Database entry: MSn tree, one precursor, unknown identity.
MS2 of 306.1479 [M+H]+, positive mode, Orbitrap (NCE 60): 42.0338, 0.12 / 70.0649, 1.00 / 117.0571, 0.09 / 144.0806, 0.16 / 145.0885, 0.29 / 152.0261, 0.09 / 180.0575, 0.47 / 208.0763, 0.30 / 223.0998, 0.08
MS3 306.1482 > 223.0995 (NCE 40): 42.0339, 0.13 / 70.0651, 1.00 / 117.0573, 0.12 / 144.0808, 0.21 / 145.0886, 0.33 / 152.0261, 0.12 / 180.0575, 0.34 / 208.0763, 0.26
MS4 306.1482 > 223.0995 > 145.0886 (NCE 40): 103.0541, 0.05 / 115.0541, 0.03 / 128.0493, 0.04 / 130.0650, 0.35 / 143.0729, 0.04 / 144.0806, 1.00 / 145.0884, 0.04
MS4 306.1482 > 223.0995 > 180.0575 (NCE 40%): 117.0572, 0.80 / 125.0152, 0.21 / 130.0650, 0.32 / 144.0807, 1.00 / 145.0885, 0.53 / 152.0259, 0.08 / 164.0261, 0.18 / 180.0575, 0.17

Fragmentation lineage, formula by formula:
C15H21ClN5+ -(C3H5N3)-> C12H16ClN2+ -(C2H5ClN)-> C10H11N+
C15H21ClN5+ -(C3H5N3)-> C12H16ClN2+ -(C2H5N)-> C10H11ClN+
FORMULA: C15H20ClN5
SMILES: Cc1ccc(Cl)cc1N1CCN(Cc2nncn2C)CC1
